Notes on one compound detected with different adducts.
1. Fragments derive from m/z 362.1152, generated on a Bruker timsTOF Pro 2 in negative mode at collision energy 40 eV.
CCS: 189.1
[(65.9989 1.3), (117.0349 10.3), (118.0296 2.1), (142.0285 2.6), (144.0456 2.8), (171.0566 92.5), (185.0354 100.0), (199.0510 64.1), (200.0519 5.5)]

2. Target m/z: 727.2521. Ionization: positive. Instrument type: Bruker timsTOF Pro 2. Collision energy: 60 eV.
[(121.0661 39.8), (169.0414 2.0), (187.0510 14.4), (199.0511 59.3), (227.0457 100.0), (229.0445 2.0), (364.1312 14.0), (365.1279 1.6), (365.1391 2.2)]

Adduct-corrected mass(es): 363.1225 from 362.1152 as [M-H]-, 363.1224 from 727.2521 as [2M+H]+.
{"formula": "C20H17N3O4", "fragments": "from the [2M+H]+ precursor, 227.0457 C12H7N2O3+, 199.0511 C11H7N2O2+, 187.0510 C10H7N2O2+, 121.0661 C8H9O+", "smiles": "COc1cccc(CNC(=O)Cn2cnc3c(oc4ccccc43)c2=O)c1"}
